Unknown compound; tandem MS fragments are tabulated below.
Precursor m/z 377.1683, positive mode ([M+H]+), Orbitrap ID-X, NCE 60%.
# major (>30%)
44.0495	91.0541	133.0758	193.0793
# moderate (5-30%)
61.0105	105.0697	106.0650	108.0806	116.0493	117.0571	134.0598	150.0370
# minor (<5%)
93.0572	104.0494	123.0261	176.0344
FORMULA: C23H24N2OS
SMILES: Cc1ccccc1NC(S)=NCCOc1ccccc1Cc1ccccc1
